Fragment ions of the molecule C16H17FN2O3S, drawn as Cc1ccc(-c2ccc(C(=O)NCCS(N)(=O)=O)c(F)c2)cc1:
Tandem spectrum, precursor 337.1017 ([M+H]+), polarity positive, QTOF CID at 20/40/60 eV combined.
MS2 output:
320.076:21[C16H15FNO3S+] 213.072:999[C14H10FO+] 185.076:42[C13H10F+] 184.068:30[C13H9F+] 183.061:42[C13H8F+] 170.053:279[C12H7F+] 165.070:116[C13H9+]
Ion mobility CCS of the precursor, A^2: 180.4
